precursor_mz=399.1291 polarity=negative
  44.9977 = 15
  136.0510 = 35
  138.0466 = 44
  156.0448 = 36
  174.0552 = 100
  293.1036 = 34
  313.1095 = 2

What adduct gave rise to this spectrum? [M+HCOO]-
Possible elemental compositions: C10H23Cl2F3N6 (-1.2 ppm), C16H17F3N4O2 (+1.5 ppm), C13H19ClN8O2 (-3.0 ppm), C13H21ClF6N2 (+3.3 ppm); 41 CHNOPSFCl formulas within 5 ppm
Neutral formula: C16H17F3N4O2
Main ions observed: 293.1036 C16H13N4O2-; 174.0552 C10H8NO2-; 156.0448 C10H6NO-; 138.0466 C6H5FN3-; 136.0510 C6H6N3O-
Predicted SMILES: O=C(NCc1nccn1CC(F)(F)F)NC1c2ccccc2CC1O
Instrument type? Orbitrap ID-X
Which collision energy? NCE 20
